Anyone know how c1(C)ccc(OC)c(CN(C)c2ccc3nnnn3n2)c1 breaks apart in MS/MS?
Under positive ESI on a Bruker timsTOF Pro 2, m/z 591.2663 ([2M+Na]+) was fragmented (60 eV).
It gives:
202.1222 100
116.0348 65
101.0130 45
135.0815 38 C9H11O+
135.0791 22
161.0979 14
CCS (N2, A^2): 244.8
